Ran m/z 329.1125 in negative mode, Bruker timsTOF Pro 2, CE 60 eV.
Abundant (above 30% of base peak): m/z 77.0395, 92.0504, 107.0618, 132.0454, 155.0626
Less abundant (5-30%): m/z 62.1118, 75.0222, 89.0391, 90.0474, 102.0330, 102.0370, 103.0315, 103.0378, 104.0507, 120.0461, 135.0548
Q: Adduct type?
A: [M-H]-
Q: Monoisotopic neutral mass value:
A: 330.1191
Q: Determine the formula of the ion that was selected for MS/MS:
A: C15H16F3N2O3-
Q: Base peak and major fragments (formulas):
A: 155.0626 C7H8FN2O-; 132.0454 C8H6NO-; 107.0618 C6H7N2-; 92.0504 C6H6N-; 77.0395 C6H5-
Q: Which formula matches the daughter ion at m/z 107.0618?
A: C6H7N2-
Q: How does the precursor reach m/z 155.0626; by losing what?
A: C8H8F2O2
Q: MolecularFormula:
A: C15H17F3N2O3
Q: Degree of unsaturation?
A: 7
Q: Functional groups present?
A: carboxylic acid; urea; benzene ring; piperidine; trifluoromethyl
Q: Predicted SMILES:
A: O=C(O)c1cccc(CNC(=O)N2CCCC(C(F)(F)F)C2)c1
